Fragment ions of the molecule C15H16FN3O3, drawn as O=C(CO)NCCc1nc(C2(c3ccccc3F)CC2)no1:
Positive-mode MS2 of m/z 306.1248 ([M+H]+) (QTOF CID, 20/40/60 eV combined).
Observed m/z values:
mz,intensity
88.0400,4
109.0454,22
112.0401,5
115.0548,46
121.0453,5
122.0412,6
130.0505,15
133.0455,29
135.0606,63
148.0563,6
149.0523,5
150.0719,4
160.0568,4
177.0830,33
231.0937,100
306.1252,12
Collision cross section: 166.0
